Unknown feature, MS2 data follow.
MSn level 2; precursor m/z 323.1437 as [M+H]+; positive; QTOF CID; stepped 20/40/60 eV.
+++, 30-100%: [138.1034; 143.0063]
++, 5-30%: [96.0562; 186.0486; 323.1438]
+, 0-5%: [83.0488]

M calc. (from [M+H]+): 323.1437 - 1.0073 = 322.1364 Da
44 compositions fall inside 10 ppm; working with C16H20ClFN4 (+1.2 ppm; RDBE 8).
Fragment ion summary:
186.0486 C9H10ClFN+, loss of C7H11N3
143.0063 C7H5ClF+, loss of C9H16N4
138.1034 C7H12N3+, loss of C9H9ClFN
96.0562 C4H6N3+, loss of C12H15ClFN
83.0488 C3H5N3+, loss of C13H16ClFN
Conclusion: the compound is CC(NCc1c(F)cccc1Cl)c1nnc2n1CCCCC2, formula C16H20ClFN4.
